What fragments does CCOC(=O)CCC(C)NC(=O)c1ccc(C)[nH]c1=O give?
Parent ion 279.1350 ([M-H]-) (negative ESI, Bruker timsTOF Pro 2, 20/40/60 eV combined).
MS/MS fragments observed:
66.0358 = 4%
82.0305 = 4%
96.0460 = 8%
98.0620 = 54%
106.0304 = 3%
108.0464 = 28%
133.0411 = 16%
134.0251 = 13%
151.0513 = 9%
177.0670 = 3%
189.1035 = 22%
207.1153 = 3%
233.0936 = 83%
251.1042 = 4%
279.1354 = 100%
